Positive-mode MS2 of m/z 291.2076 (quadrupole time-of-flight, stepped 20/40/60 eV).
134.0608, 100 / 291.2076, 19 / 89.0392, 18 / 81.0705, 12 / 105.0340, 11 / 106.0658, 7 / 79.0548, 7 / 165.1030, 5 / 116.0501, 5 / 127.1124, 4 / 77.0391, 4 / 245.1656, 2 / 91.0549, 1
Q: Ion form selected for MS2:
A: [M+H]+
Q: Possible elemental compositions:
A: C15H31O3P (-2.6 ppm), C17H26N2O2 (+3.1 ppm), C16H31ClO2 (-3.2 ppm), C10H23FN8O (+8.4 ppm), C14H30N2O2S (-8.5 ppm); 9 CHNOPSFCl formulas within 10 ppm
Q: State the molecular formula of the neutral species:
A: C17H26N2O2
Q: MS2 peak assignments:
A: 134.0608 C8H8NO+, 106.0658 C7H8N+, 105.0340 C7H5O+, 89.0392 C7H5+, 81.0705 C6H9+
Q: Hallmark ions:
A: 105.0340 = benzoyl, 77.0391 = phenyl
Q: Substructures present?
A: amide; primary amine; benzene ring
Q: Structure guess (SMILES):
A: CCOC1CC(N(C)C(=O)c2ccc(CN)cc2)C1(C)C
Q: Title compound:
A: 4-(aminomethyl)-N-(3-ethoxy-2,2-dimethylcyclobutyl)-N-methylbenzamide
